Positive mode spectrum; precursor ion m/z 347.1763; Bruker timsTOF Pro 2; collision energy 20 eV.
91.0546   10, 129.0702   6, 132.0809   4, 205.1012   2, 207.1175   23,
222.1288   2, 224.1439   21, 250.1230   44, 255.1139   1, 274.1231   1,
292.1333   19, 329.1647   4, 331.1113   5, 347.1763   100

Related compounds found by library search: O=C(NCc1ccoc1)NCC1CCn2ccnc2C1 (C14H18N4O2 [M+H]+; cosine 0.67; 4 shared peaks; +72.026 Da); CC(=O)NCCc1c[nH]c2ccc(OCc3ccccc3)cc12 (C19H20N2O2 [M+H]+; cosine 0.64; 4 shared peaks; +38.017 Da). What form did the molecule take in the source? [M+H]+. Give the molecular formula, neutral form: C22H22N2O2. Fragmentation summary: 329.1647 C22H21N2O+, 292.1333 C19H18NO2+, 250.1230 C17H16NO+, 224.1439 C16H18N+, 207.1175 C16H15+, 132.0809 C9H10N+, 129.0702 C10H9+, 91.0546 C7H7+. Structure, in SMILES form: C#CCNC(=O)CC(=O)N1CCc2ccccc2C1Cc1ccccc1.
